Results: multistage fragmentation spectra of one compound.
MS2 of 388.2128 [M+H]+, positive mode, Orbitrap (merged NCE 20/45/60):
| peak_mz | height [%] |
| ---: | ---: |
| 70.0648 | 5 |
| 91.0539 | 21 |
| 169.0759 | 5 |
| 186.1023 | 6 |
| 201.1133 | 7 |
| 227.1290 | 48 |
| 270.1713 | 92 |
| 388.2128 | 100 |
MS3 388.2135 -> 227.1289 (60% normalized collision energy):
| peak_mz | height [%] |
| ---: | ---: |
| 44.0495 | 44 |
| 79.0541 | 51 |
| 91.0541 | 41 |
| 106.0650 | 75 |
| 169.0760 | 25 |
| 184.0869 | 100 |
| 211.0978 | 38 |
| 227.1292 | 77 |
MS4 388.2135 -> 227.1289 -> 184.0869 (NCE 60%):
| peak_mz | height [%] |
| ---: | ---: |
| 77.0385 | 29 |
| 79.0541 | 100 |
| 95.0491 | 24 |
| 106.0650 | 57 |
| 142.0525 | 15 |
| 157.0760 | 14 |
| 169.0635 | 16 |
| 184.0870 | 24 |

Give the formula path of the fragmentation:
C23H26N5O+ -(C10H11NO)-> C13H15N4+ -(C2H5N)-> C11H10N3+
Determine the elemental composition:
C23H25N5O
Tentative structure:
Cc1ccc(Nc2ccc(N3CCN(C(=O)Cc4ccccc4)CC3)nn2)cc1
